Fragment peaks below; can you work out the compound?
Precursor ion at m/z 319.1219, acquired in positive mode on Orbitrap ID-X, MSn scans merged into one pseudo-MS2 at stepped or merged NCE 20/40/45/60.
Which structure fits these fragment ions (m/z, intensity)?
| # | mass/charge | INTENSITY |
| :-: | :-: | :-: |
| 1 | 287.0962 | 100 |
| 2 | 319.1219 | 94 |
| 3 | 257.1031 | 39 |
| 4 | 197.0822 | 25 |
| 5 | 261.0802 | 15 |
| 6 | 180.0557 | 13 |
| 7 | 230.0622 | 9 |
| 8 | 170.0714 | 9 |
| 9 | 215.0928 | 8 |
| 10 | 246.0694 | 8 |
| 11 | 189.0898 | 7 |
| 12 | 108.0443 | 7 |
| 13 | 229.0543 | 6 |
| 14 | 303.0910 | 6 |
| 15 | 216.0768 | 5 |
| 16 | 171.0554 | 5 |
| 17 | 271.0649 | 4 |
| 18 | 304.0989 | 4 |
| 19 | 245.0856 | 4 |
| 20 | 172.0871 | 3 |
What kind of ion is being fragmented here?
[M+H]+
What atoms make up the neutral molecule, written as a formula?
C15H18N4O2S
Candidate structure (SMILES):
COc1ccc(NC(C)=O)cc1Nc1nc(SC)ncc1C
